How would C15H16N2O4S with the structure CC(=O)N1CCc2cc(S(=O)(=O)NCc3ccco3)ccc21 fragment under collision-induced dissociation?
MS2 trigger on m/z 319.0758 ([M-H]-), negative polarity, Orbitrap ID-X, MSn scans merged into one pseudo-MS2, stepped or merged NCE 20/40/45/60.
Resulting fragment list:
63.9621=8(O2S-) 64.9697=24(HO2S-) 67.0183=6(C4H3O-) 116.0507=24(C8H6N-) 118.0298=14 118.0663=35(C8H8N-) 142.0662=5(C10H8N-) 145.0770=6 160.0765=39(C10H10NO-) 224.0378=18(C10H10NO3S-) 239.0494=39(C10H11N2O3S-) 319.0759=100(C15H15N2O4S-)
